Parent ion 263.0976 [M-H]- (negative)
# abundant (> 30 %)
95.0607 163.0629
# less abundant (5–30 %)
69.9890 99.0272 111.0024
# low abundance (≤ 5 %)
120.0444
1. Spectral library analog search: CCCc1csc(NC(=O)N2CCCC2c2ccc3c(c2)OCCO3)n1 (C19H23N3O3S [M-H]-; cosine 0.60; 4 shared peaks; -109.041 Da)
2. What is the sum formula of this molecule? C12H16N4OS
3. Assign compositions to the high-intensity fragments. 111.0024 C4H3N2S-; 95.0607 C5H7N2-
4. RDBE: 7
5. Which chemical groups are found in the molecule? amide, pyrazole, thiazole
6. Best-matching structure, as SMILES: CCCc1csc(NC(=O)c2cc(C)nn2C)n1
7. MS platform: Bruker timsTOF Pro 2
8. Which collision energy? 60 eV
9. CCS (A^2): 176.3
